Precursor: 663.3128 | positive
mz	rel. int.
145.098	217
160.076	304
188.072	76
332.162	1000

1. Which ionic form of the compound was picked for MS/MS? [2M+H]+
2. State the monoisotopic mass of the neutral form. 331.1532
3. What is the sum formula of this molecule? C17H21N3O4
4. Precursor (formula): C34H43N6O8+
5. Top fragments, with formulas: 332.162 C17H22N3O4+; 160.076 C10H10NO+; 145.098 C6H13N2O2+
6. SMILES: CNC(=O)C1CN(C(=O)Cc2c[nH]c3cccc(OC)c23)CCO1
7. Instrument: Bruker timsTOF Pro 2
8. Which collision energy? 20/40/60 eV combined
9. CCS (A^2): 240.5
